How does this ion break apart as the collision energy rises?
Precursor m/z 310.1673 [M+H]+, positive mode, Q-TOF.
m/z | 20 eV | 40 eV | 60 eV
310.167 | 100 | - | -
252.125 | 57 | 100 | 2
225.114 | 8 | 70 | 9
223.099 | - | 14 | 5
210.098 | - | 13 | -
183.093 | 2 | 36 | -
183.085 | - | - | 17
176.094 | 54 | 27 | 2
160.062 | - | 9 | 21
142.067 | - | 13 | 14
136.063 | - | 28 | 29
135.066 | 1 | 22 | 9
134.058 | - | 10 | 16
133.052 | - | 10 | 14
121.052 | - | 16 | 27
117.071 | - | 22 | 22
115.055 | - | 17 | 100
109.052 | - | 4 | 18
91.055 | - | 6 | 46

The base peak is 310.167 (C17H20N5O+) when the collision energy is low and 115.055 (C9H7+) when it is high.
1. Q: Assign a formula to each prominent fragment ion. 252.125 C14H14N5+; 176.094 C8H10N5+; 160.062 C7H6N5+; 142.067 C10H8N+; 136.063 C5H6N5+; 133.052 C6H5N4+; 121.052 C5H5N4+; 117.071 C9H9+
2. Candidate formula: C17H19N5O
3. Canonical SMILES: Cc1ccccc1C1CN(c2nccn3cnnc23)C(C)CO1
